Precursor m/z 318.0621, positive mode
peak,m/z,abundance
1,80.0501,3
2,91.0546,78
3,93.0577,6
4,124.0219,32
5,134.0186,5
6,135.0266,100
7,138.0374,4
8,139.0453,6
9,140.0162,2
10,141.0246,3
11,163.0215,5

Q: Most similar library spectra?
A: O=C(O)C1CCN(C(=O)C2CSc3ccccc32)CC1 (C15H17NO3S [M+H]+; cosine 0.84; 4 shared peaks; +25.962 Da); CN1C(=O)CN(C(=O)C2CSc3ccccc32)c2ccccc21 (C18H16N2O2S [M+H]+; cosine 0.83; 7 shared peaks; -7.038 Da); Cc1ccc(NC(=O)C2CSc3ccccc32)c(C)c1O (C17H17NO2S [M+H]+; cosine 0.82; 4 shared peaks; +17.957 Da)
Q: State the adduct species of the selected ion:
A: [M+H]+
Q: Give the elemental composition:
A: C16H15NO2S2
Q: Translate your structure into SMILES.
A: CS(=O)c1ccc(NC(=O)C2CSc3ccccc32)cc1
Q: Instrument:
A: Bruker timsTOF Pro 2
Q: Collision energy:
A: 60 eV
Q: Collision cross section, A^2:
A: 179.2
